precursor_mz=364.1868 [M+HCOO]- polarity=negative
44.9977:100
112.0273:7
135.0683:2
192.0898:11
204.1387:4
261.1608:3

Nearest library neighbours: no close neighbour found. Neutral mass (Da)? 319.1896. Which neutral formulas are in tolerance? C12H26ClN7O (-0.4 ppm), C17H28ClF2N (+2.4 ppm), C17H25N3O3 (-3.1 ppm); 8 CHNOPSFCl formulas within 5 ppm. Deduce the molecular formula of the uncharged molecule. C17H25N3O3. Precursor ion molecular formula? C18H26N3O5-. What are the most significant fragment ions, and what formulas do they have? 192.0898 C10H12N2O2-; 112.0273 C4H4N2O2-. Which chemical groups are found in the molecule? amide, pyridine. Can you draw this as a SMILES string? CCc1cc(C(=O)N(CC(=O)NC)CC2CCC2)cn(C)c1=O. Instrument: Orbitrap ID-X. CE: 60% (normalized).
